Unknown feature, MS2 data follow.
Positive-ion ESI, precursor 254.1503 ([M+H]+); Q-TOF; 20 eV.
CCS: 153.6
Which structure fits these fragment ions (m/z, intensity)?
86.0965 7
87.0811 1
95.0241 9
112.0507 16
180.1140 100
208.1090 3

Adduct [M+H]+ -> M = 254.1503 - 1.0073 = 253.1430 Da
Taking C12H19N3O3 from the 9 candidates at 10 ppm (+1.5 ppm error, RDBE 5).
So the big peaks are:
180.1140 C9H14N3O+, loss of C3H6O2
112.0507 C4H6N3O+, loss of C8H14O2
95.0241 C4H3N2O+, loss of C8H17NO2
86.0965 C5H12N+, loss of C7H8N2O3
Substructures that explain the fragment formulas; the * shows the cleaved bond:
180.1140 *C(C)(NC(=O)c1cc[nH]n1)C(C)C
112.0507 *NC(=O)c1cc[nH]n1
95.0241 *C(=O)c1cc[nH]n1
86.0965 *NC(*)(C)C(C)C
Identified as ethyl 2,3-dimethyl-2-[(1H-pyrazol-3-yl)formamido]butanoate (C12H19N3O3); SMILES: CCOC(=O)C(C)(NC(=O)c1cc[nH]n1)C(C)C
